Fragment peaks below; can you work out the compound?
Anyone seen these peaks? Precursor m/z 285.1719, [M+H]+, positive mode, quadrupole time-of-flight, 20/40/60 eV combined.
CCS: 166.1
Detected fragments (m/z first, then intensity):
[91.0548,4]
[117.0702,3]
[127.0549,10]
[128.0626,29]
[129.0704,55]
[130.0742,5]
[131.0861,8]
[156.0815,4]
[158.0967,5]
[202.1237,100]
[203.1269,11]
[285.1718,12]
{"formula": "C16H20N4O", "smiles": "Cn1cnnc1CN1CCOC2(CCc3ccccc32)C1"}
